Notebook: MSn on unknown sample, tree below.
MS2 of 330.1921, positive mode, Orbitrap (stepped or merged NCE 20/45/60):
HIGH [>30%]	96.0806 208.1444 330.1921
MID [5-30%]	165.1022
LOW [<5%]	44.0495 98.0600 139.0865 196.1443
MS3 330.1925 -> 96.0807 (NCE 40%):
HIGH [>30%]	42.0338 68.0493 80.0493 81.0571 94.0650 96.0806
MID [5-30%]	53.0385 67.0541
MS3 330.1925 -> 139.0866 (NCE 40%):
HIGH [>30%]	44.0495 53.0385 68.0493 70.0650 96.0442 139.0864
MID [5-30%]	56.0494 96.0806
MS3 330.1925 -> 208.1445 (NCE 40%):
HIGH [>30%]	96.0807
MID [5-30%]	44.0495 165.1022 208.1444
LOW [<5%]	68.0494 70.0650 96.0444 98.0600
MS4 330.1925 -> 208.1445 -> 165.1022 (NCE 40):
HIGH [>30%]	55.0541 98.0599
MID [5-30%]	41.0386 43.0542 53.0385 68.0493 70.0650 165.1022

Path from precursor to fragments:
C17H24N5O2+ -(C11H14N4O2)-> C6H10N+
C17H24N5O2+ -(C10H13N3O)-> C7H11N2O+
C17H24N5O2+ -(C6H6N2O)-> C11H18N3O+ -(C2H5N)-> C9H13N2O+
1. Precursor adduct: [M+H]+
2. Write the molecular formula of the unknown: C17H23N5O2
3. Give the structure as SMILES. CC(C)c1nnc(C2CCN(CC(=O)Nc3cccnc3)CC2)o1
